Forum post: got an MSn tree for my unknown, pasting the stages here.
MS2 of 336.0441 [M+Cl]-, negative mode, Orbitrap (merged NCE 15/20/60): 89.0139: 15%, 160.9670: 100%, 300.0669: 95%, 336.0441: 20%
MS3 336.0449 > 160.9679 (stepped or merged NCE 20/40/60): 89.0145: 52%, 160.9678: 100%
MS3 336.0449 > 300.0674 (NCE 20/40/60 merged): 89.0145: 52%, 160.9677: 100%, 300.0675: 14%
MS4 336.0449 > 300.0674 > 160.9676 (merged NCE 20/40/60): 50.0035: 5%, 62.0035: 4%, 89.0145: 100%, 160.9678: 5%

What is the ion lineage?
C13H17Cl3N3O- -(C8H14ClNO)-> C5H3Cl2N2-
C13H17Cl3N3O- -(ClH)-> C13H16Cl2N3O- -(C8H13NO)-> C5H3Cl2N2-
FORMULA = C13H17Cl2N3O
SMILES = O=C(Nc1cc(Cl)nc(Cl)c1)NC1CCCCCC1
NAME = N-cycloheptyl-N'-(2,6-dichloro-4-pyridinyl)urea
